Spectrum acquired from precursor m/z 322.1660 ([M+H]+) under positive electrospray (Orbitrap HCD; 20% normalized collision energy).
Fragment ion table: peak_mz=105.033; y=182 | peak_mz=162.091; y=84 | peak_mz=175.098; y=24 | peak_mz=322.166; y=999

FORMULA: C18H19N5O
PRECURSOR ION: C18H20N5O+
FRAGMENTS: 162.091 C10H12NO+; 105.033 C7H5O+
DIAGNOSTIC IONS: 105.033 = benzoyl
RDBE: 12
SMILES: O=C(c1ccccc1)N1CCCN(c2ncnc3[nH]ccc23)CC1
